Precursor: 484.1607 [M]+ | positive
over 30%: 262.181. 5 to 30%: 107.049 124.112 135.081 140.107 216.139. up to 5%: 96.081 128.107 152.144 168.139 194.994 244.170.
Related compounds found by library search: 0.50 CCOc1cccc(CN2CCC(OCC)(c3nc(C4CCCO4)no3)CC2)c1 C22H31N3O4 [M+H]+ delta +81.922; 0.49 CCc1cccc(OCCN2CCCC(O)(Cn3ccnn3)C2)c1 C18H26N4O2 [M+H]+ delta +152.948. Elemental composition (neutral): C26H30NO4S2+. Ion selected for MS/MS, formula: C26H30NO4S2+. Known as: Aclidinium. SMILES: O=C(OC1C[N+]2(CCCOc3ccccc3)CCC1CC2)C(O)(c1cccs1)c1cccs1. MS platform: Orbitrap ID-X. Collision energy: NCE 45%.
